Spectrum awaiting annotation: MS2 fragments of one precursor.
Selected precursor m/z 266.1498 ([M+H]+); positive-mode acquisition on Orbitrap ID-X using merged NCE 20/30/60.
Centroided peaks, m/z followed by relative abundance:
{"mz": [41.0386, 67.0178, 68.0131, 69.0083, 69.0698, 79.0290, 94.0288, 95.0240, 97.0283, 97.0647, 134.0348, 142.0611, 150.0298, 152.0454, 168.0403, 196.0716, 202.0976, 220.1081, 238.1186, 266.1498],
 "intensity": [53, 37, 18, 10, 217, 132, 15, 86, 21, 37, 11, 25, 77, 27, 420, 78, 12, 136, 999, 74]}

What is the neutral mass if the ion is [M+H]+? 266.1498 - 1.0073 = 265.1425 Da.
The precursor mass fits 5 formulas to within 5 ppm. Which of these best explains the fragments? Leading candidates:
C11H21F2N3S +0.4 ppm, 73%
C13H19N3O3 -0.4 ppm, 100%
C8H20ClN7O +2.8 ppm, 19%
C7H20N7O2P +3.4 ppm, 23%
C10H20FN3O4 -4.8 ppm, 13%
The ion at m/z 95.0240 discriminates the candidates: C13H19N3O3 gives C4H3N2O+, while C11H21F2N3S offers no subformula.
Result: C13H19N3O3 explains the most MS/MS signal at -0.4 ppm, RDBE 6.
Observed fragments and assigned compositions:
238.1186 C11H16N3O3+, loss of ethylene (C2H4)
220.1081 C11H14N3O2+, loss of ethanol (C2H6O)
196.0716 C8H10N3O3+, loss of C5H10
168.0403 C6H6N3O3+, loss of C7H14
95.0240 C4H3N2O+, loss of C9H17NO2
79.0290 C4H3N2+, loss of C9H17NO3
69.0698 C5H9+, loss of C8H11N3O3
Verdict: CCOC(=O)c1[nH]nc(NC(=O)C(C)C2CC2)c1C (formula C13H19N3O3).
